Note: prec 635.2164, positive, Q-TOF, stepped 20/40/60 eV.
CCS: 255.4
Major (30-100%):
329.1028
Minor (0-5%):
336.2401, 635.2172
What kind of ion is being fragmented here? [2M+Na]+. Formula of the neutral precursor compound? C14H15FN4O3.
